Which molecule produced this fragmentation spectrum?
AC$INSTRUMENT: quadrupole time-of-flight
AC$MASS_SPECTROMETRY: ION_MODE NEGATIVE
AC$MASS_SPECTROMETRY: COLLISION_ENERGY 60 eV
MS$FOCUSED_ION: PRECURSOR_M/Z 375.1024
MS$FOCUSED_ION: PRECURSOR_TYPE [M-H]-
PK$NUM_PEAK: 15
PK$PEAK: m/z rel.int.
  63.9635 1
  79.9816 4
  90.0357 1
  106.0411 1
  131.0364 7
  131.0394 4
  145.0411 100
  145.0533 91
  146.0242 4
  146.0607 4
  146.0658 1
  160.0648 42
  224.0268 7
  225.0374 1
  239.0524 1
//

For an [M-H]- ion, the uncharged species has mass 375.1024 + 1.0073 = 376.1097 Da.
137 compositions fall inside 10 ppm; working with C18H20N2O5S (+1.0 ppm; RDBE 10).
Annotated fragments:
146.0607 C9H8NO-, loss of C9H11NO4S
145.0533 C9H7NO-, loss of C9H12NO4S
79.9816 H2NO2S-, loss of C18H17NO3
Assign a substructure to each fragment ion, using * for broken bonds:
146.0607 *c1ccc2c(c1)CC(=O)N2C
145.0533 *c1ccc2c(c1)CC(=O)N2C
79.9816 *NS(*)(=O)=O
Pretty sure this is N1(C)C(=O)Cc2cc(S(=O)(=O)NCc3ccc(OC)c(OC)c3)ccc21 - formula checks out as C18H20N2O5S.
